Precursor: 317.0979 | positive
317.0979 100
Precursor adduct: [M+H]+
Formulas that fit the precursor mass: C14H13FN6S (-0.1 ppm), C9H16F3N4O3P (-1.9 ppm), C13H20N2O3S2 (-2.9 ppm), C9H17FN2O9 (-3.7 ppm), C16H14ClFN4 (+4.8 ppm); 32 CHNOPSFCl formulas within 5 ppm
Best-fit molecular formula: C14H13FN6S
Instrument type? Orbitrap ID-X
Collision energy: NCE 20
